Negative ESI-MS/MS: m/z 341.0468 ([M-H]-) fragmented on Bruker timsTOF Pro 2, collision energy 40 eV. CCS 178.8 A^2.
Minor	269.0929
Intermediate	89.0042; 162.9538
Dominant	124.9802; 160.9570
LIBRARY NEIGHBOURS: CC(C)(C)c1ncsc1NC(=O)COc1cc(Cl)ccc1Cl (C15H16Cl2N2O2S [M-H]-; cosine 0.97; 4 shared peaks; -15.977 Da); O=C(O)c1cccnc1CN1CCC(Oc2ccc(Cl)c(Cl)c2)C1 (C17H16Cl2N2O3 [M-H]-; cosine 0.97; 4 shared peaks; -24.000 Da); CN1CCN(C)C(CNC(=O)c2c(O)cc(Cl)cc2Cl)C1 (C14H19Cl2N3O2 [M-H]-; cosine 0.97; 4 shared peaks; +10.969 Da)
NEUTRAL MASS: 342.0538
CANDIDATE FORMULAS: C15H16Cl2N2O3 (+0.8 ppm), C9H13F3N6OS2 (-1.1 ppm), C13H18Cl2F2N2S (+1.4 ppm), C11H17ClF5O2P (-10.0 ppm); 127 CHNOPSFCl formulas within 10 ppm
FORMULA: C15H16Cl2N2O3
FRAGMENTS: 160.9570 C6H3Cl2O-, 124.9802 C6H2ClO-, 89.0042 C6HO-
NAME: 2,4-dichloro-N-[(1-cyclopropyl-5-oxopyrrolidin-3-yl)methyl]-6-hydroxybenzamide
SMILES: O=C(NCC1CC(=O)N(C2CC2)C1)c1c(O)cc(Cl)cc1Cl
